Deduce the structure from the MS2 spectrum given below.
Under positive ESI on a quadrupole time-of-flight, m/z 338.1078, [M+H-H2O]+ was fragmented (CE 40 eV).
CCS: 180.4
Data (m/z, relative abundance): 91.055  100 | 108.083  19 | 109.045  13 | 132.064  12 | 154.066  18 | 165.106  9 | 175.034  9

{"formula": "C17H17N5O2S", "smiles": "Cc1ccc(NC(=O)CS(=O)Cc2nnnn2-c2ccccc2)cc1", "name": "N-(4-methylphenyl)-2-[(1-phenyl-1H-1,2,3,4-tetrazol-5-yl)methanesulfinyl]acetamide"}
